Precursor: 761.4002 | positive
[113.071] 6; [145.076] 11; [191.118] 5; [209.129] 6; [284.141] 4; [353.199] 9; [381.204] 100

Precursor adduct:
[2M+H]+
Formula:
C20H24N6O2
Formula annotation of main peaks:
381.204 C20H25N6O2+; 284.141 C16H18N3O2+; 145.076 C9H9N2+
2D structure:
Cn1nncc1CC(=O)NC1CC(Cn2ccnc2-c2ccccc2)CC1O
Instrument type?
Bruker timsTOF Pro 2
CE:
60 eV
Collision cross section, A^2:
256.2
